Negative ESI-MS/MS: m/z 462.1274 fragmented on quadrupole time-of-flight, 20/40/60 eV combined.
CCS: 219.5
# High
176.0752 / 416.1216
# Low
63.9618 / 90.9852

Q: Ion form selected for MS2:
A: [M+HCOO]-
Q: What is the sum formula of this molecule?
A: C18H25ClFN3O3S
Q: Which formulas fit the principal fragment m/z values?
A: 416.1216 C18H24ClFN3O3S-; 176.0752 C7H14NO2S-; 90.9852 C2H3O2S-
Q: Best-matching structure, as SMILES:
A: CC1(C)CCN(C(=O)NC2CCN(c3ccc(Cl)c(F)c3)C2)CCS1(=O)=O
